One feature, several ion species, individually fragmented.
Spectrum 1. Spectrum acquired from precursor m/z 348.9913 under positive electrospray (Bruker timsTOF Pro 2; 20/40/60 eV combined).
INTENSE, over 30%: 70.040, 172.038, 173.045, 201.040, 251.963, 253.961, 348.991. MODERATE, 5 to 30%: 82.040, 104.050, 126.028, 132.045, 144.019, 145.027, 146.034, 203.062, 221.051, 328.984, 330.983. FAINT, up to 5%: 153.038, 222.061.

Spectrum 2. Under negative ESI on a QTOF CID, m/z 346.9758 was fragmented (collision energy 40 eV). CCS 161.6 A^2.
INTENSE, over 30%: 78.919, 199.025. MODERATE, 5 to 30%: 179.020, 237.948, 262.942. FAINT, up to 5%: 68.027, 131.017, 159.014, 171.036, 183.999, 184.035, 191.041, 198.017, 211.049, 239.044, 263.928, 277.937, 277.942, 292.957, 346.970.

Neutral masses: 347.9840 from 348.9913 as [M+H]+; 347.9831 from 346.9758 as [M-H]-.
Formula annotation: C11H8BrF3N4O
What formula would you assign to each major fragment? from the [M-H]- precursor, 237.948 C7H4BrF3N-; 78.919 Br-; 68.027 C2H2N3-
Can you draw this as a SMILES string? O=C(Cn1ccnn1)Nc1ccc(Br)c(C(F)(F)F)c1
